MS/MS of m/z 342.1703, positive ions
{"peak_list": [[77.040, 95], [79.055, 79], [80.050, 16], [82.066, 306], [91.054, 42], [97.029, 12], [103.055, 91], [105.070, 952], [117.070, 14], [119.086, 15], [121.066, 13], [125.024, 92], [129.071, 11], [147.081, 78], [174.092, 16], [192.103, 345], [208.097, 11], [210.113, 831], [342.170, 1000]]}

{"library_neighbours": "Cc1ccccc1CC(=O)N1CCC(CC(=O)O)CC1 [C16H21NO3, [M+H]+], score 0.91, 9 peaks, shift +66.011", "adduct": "[M+H]+", "candidate_formulas": "C20H23NO4 (+0.9 ppm), C21H19N5 (-3.0 ppm), C14H32NO2PS2 (+5.3 ppm), C18H22F3NO2 (+8.1 ppm), C12H24FN3O7 (+9.4 ppm); 41 CHNOPSFCl formulas within 10 ppm", "formula": "C20H23NO4", "smiles": "CC(C(=O)N1CCC(Cc2occc2C(=O)O)CC1)c1ccccc1", "name": "2-{[1-(2-phenylpropanoyl)piperidin-4-yl]methyl}furan-3-carboxylic acid", "instrument": "Bruker timsTOF Pro 2", "collision_energy": "stepped 20/40/60 eV", "ccs": "182.3"}
